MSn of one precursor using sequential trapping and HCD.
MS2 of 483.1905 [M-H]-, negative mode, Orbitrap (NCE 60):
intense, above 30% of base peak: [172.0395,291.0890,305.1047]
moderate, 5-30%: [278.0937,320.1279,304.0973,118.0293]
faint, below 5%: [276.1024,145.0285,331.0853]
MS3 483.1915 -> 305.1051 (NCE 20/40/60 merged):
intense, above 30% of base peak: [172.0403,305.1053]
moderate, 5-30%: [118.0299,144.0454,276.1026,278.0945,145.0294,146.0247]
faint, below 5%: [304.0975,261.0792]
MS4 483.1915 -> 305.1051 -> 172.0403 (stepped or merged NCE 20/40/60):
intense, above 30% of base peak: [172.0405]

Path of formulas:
C29H27N2O5- -(C10H12NO2)-> C19H15NO3-
formula	C29H28N2O5
smiles	CCOc1ccc2c(c1)c(=O)c(C(=O)c1ccc(CC)cc1)cn2CC(=O)Nc1ccccc1OC
